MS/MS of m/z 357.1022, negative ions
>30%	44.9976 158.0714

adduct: [M+HCOO]-
formula: C16H16N4OS
precursor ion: C17H17N4O3S-
smiles: Cc1cc(-c2cccnc2)nn1CCNC(=O)c1ccsc1
instrument: Orbitrap ID-X
collision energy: NCE 60
